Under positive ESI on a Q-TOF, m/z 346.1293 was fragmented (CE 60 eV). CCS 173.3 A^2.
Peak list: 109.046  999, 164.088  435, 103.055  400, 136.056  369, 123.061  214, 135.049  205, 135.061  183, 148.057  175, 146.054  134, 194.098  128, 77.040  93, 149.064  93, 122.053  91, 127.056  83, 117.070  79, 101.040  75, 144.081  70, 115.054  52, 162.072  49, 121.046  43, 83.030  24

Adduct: [M+H]+
Formula: C14H15F4N5O
Groups: tertiary amine, benzene ring, morpholine, trifluoromethyl, aryl fluoride
Smiles: Fc1ccccc1C1CN(Cc2nnnn2CC(F)(F)F)CCO1
